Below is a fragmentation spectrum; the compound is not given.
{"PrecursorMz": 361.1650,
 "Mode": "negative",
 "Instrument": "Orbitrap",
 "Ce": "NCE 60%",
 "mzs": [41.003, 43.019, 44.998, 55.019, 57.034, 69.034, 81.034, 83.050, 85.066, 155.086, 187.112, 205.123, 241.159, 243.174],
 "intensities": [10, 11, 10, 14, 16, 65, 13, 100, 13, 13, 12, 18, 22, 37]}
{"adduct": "[M-H]-", "formula": "C20H26O6", "class": "Prenol lipids / Terpene lactones", "smiles": "CC1CCC23COC(=O)C2=CC(O)CC3C1(C)CCC1=CC(O)OC1=O"}
